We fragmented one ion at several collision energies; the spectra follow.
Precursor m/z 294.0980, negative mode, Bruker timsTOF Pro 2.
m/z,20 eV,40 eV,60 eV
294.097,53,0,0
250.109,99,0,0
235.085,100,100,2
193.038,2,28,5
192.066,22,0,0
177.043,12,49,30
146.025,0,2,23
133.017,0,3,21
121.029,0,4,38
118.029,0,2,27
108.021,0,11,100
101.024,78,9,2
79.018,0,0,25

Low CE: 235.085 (C12H13NO4-) most intense. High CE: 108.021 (C6H4O2-) most intense.
{"adduct": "[M-H]-", "fragments": "250.109 C13H16NO4-; 235.085 C12H13NO4-; 193.038 C9H7NO4-; 192.066 C10H10NO3-; 177.043 C9H7NO3-; 146.025 C8H4NO2-; 133.017 C7H3NO2-; 121.029 C7H5O2-", "formula": "C14H17NO6", "smiles": "COc1ccc(O)c(C(=O)N2CCOCC2CC(=O)O)c1"}
